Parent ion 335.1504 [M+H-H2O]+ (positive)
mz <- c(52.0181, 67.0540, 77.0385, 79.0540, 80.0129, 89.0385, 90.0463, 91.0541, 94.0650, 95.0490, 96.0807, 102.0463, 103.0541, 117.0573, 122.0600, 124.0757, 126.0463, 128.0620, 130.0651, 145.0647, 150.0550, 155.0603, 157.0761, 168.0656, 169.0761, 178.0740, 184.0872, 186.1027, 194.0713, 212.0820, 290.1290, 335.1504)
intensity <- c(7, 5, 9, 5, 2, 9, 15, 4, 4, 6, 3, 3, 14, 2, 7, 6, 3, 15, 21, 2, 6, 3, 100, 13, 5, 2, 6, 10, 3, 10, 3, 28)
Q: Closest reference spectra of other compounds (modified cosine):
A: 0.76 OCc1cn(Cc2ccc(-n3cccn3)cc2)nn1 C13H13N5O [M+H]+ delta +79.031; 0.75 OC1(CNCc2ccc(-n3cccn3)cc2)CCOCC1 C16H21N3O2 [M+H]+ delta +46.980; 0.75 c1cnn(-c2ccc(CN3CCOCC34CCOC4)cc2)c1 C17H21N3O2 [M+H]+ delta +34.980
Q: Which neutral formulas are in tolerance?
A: C19H20N4O3 (+0.4 ppm), C17H22F2N4S (+1.0 ppm), C13H21N8O2P (+3.3 ppm), C17H25N2O4P (-4.3 ppm), C16H26F2O4S (+4.8 ppm); 30 CHNOPSFCl formulas within 5 ppm
Q: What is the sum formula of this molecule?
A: C19H20N4O3
Q: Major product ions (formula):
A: 157.0761 C10H9N2+; 103.0541 C8H7+; 90.0463 C7H6+
Q: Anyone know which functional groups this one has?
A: amide, alcohol, benzene ring, pyrazole
Q: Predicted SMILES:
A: O=C(NCC(O)c1ccc(-n2cccn2)cc1)c1noc2c1CCCC2
Q: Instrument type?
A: Orbitrap ID-X, MSn scans merged into one pseudo-MS2
Q: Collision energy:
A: stepped or merged NCE 20/30/40/60
